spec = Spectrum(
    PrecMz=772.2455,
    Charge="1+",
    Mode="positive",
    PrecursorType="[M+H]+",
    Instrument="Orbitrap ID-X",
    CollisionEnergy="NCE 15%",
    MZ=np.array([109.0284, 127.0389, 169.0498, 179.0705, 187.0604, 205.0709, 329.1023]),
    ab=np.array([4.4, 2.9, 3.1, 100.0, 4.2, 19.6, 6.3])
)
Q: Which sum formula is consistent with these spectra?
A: C37H41NO17
Q: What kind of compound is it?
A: Tannins / Hydrolyzable tannins
Q: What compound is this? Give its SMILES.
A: C(O)C1OC(Oc2cc(OC(=O)c3c(C)cc(OC)cc3OC)cc(C)c2C(=O)Oc2cc(C)c(C(=O)NC(C)C(=O)O)c(O)c2)C(OC(C)=O)C(O)C1O
Q: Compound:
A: Amidepsine H
